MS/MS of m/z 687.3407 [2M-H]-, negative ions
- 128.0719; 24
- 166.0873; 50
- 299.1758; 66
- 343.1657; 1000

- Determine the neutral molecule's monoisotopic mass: 344.1736
- Write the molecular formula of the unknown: C19H24N2O4
- 2D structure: CC(c1ccccc1)N1CC(C(=O)N2CCCC(C(=O)O)C2)CC1=O
- Assigned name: 1-[5-oxo-1-(1-phenylethyl)pyrrolidine-3-carbonyl]piperidine-3-carboxylic acid
- Instrument: Bruker timsTOF Pro 2
- Collision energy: 40 eV
- CCS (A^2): 253.3
